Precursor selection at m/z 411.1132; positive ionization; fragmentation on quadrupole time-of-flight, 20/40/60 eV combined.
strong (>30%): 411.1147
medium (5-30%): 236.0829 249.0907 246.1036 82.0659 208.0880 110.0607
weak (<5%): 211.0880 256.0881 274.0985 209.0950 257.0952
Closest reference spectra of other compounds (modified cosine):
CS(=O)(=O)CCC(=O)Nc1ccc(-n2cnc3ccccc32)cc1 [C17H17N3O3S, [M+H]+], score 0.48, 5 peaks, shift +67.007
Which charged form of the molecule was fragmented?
[M+H]+
Anyone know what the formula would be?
C20H18N4O4S
Substance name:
5-(dimethylsulfamoyl)-N-(1-phenyl-1H-1,3-benzodiazol-2-yl)furan-2-carboxamide
In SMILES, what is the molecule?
CN(C)S(=O)(=O)c1ccc(C(=O)Nc2nc3ccccc3n2-c2ccccc2)o1
